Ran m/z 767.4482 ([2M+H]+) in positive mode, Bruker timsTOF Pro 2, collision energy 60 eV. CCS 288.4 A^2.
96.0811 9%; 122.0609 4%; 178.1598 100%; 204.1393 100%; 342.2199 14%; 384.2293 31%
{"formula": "C22H29N3O3", "fragments": "384.2293 C22H30N3O3+; 204.1393 C13H18NO+; 178.1598 C12H20N+; 122.0609 C7H8NO+; 96.0811 C6H10N+", "smiles": "COc1cc(NC(=O)c2cc(C)n(C3CCCCC3)c2C)ccc1NC(C)=O"}
